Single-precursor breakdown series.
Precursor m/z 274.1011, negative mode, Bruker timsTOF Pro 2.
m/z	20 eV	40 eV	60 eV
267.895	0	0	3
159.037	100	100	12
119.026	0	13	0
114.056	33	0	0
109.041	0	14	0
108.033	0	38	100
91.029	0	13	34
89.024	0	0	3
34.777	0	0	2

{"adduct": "[M-H]-", "fragments": "114.056 C5H8NO2-, 109.041 C5H5N2O-, 108.033 C5H4N2O-, 91.029 C5H3N2-", "formula": "C11H15F2N3O3", "smiles": "CC(C)(CO)NC(=O)Nc1ccc(OC(F)F)nc1"}
